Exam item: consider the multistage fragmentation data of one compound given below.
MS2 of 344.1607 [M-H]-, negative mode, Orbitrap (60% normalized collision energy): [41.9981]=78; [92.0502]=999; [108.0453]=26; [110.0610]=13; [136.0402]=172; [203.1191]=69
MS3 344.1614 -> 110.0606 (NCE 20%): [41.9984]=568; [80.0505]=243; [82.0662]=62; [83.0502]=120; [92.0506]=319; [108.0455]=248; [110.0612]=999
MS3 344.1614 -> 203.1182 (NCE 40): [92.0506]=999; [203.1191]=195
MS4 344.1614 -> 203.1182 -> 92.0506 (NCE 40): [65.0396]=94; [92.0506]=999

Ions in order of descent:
C18H22N3O4- -(C12H14N2O3)-> C6H8NO-
C18H22N3O4- -(C6H7NO3)-> C12H15N2O- -(C6H9NO)-> C6H6N-
Q: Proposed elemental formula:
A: C18H23N3O4
Q: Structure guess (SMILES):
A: c1cc(NC(=O)C2CCN(C(=O)N3CCCC3)CC2)ccc1C(=O)O
